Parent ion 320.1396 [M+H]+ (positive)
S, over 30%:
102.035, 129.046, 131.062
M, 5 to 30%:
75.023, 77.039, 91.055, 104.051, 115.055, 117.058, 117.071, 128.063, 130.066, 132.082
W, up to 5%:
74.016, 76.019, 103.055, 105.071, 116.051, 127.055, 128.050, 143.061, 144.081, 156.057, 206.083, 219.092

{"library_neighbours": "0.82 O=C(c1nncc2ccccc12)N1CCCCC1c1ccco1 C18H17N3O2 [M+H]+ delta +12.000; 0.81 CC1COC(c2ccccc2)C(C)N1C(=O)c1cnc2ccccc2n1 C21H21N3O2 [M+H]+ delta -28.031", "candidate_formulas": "C19H17N3O2 (+0.8 ppm), C12H17N9S (-1.4 ppm), C14H20F3N3S (-2.1 ppm), C10H24F2N3O2PS (+8.9 ppm); 44 CHNOPSFCl formulas within 10 ppm", "formula": "C19H17N3O2", "smiles": "O=C(c1cnc2ccccc2n1)N1CCOC(c2ccccc2)C1", "instrument": "Bruker timsTOF Pro 2", "collision_energy": "60 eV", "ccs": "175.4"}
